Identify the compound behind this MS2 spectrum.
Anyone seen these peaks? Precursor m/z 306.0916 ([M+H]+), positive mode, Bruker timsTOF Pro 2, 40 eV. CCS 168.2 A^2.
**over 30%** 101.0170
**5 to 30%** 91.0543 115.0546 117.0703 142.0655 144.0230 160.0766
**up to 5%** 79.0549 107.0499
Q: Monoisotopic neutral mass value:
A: 305.0834
Q: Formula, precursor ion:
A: C14H16N3O3S+
Q: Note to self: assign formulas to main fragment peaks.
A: 160.0766 C10H10NO+; 144.0230 C4H6N3OS+; 101.0170 C3H5N2S+
Q: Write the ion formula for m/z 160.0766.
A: C10H10NO+
Q: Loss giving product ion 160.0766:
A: C4H6N2O2S
Q: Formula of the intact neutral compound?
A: C14H15N3O3S
Q: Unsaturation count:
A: 9
Q: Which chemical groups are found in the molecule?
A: carboxylic acid; amide; benzene ring
Q: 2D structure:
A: CCC(NC(=O)c1snnc1C)(C(=O)O)c1ccccc1
